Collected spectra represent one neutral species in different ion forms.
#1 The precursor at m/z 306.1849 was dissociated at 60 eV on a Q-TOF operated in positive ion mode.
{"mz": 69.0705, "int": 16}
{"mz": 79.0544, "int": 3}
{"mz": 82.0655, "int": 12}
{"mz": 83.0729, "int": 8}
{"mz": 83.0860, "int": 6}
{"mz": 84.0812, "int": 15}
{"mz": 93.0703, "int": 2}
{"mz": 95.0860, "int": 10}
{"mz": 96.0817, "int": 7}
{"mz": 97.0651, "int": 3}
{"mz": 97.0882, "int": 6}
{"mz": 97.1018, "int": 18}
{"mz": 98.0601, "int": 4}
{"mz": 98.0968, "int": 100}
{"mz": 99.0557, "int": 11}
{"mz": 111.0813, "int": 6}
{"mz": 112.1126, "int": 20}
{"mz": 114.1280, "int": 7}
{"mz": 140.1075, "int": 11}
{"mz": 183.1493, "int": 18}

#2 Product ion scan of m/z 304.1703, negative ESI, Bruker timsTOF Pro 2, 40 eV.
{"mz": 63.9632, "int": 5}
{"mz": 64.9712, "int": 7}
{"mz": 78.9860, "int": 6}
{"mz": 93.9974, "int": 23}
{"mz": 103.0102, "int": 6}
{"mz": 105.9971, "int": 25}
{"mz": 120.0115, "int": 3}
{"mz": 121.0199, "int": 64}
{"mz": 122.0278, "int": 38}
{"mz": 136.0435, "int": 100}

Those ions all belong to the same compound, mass 305.1776 from 306.1849 as [M+H]+; 305.1776 from 304.1703 as [M-H]-.
Chemical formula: C13H27N3O3S
Note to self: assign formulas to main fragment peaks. from the [M-H]- precursor, 136.0435 C4H10NO2S-; 122.0278 C3H8NO2S-; 121.0199 C3H7NO2S-; 105.9971 C2H4NO2S-; 93.9974 CH4NO2S-
Annotated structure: C(C)(C)NS(=O)(=O)CCNC(=O)N1CCC(C)C(C)C1
